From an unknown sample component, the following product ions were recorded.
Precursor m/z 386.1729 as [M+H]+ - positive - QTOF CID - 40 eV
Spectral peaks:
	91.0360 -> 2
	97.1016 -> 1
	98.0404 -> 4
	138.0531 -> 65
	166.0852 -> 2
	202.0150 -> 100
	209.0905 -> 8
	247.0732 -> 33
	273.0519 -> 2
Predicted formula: C15H26F3N3O3S
Enter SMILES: CN(C)S(=O)(=O)C1CN(C(=O)NC2CCCCCC2)CC1C(F)(F)F
